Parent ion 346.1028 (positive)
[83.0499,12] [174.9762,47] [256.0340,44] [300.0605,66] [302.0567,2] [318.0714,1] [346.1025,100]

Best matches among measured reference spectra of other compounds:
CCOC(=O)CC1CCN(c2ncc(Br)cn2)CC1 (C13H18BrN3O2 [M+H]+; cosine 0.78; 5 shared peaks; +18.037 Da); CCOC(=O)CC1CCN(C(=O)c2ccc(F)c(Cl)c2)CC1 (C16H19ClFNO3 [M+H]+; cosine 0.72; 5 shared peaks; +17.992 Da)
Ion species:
[M+H]+
Formulas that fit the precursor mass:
C15H10F3N7 (+1.6 ppm), C8H18F2N7O2PS (+2.0 ppm), C17H16FN3O2S (+2.3 ppm), C16H18ClF2NO3 (+3.5 ppm); 82 CHNOPSFCl formulas within 10 ppm
Formula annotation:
C16H18ClF2NO3
Label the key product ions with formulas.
300.0605 C14H13ClF2NO2+, 256.0340 C12H9ClF2NO+, 174.9762 C7H2ClF2O+, 83.0499 C5H7O+
Which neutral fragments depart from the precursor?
C2H6O (ethanol) to 300.0605
Compound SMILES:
CCOC(=O)CC1CCN(C(=O)c2cc(F)c(Cl)cc2F)CC1
MS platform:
Bruker timsTOF Pro 2
Collision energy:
20 eV
CCS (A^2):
181.4
